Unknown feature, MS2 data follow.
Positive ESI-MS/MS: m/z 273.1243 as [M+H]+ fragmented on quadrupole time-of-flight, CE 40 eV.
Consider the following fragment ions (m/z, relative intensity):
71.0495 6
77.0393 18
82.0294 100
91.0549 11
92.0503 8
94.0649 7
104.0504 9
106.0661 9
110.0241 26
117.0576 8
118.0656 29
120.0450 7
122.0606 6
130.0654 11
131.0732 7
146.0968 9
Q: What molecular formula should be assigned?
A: C15H16N2O3
Q: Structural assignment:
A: Cc1cc(C(=O)N(c2ccccc2)C2CCOC2)on1
